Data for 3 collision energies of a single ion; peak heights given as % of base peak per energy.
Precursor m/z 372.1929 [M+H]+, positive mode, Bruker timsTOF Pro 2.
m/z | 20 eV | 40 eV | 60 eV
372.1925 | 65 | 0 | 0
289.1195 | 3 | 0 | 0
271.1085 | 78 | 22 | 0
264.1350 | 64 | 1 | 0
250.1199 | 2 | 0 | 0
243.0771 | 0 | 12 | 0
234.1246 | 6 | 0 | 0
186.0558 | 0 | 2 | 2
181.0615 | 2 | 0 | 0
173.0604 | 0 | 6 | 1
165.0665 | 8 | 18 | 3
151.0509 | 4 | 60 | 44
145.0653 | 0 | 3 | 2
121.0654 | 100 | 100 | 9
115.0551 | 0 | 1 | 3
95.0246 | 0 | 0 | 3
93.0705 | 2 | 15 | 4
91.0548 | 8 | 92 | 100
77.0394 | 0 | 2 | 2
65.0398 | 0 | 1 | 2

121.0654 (C8H9O+) rules the low-energy spectrum, and 91.0548 (C7H7+) rules the high-energy one.
Question: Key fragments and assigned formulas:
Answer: 271.1085 C15H15N2O3+; 264.1350 C13H18N3O3+; 165.0665 C8H9N2O2+; 151.0509 C7H7N2O2+; 121.0654 C8H9O+; 93.0705 C7H9+; 91.0548 C7H7+
Question: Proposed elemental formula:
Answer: C20H25N3O4
Question: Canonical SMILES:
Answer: COc1ccccc1COC1CCN(C(=O)c2cc3n(n2)CCCO3)CC1
